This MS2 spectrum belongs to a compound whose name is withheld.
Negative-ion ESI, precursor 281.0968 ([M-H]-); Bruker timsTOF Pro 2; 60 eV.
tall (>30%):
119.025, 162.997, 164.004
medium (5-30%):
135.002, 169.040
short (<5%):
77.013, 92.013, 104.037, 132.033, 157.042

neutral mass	282.1038
precursor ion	C13H17N2O3S-
fragments	164.004 C7H4N2OS-; 162.997 C7H3N2OS-; 135.002 C6H3N2S-; 132.033 C7H4N2O-
formula	C13H18N2O3S
rdbe	6
groups	methoxy; thioether; benzene ring; imidazole
smiles	COCC(CSc1nc2ccc(OC)cc2[nH]1)OC
